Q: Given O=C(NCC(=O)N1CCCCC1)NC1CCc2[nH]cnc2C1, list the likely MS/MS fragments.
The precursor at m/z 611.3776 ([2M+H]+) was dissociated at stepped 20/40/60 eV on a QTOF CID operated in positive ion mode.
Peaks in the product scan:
**strong** 143.119 [C7H15N2O+],164.083 [C8H10N3O+],306.194 [C15H24N5O2+]
**medium** 138.104 [C7H12N3+]
**weak** 86.097 [C5H12N+],169.098 [C8H13N2O2+],221.104 [C10H13N4O2+]
CCS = 240.2
